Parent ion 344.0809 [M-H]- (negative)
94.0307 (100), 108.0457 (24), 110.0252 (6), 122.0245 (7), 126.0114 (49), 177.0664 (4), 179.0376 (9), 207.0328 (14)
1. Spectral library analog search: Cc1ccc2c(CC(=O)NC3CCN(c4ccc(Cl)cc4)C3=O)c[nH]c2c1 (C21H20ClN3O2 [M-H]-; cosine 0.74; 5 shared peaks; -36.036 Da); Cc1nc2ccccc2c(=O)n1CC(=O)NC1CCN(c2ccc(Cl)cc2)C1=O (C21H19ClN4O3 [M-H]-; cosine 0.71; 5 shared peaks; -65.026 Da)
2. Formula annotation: C17H16ClN3O3
3. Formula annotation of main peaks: 126.0114 C6H5ClN-, 108.0457 C6H6NO-, 94.0307 C5H4NO-
4. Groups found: amide, lactam, benzene ring, pyridine, aryl chloride
5. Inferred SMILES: O=C(Cn1ccccc1=O)NC1CCN(c2cccc(Cl)c2)C1=O
6. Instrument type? Bruker timsTOF Pro 2
7. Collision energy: 40 eV
8. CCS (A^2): 184.8
